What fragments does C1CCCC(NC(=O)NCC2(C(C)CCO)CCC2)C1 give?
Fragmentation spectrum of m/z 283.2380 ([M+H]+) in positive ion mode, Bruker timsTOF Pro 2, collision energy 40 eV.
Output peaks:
81.070=100 (C6H9+),95.086=28 (C7H11+),79.055=21 (C6H7+),67.055=15 (C5H7+),123.118=12 (C9H15+),83.086=9 (C6H11+),97.102=4 (C7H13+),77.039=3,100.113=3 (C6H14N+),143.119=3 (C7H15N2O+),93.070=3 (C7H9+),65.039=2 (C5H5+)
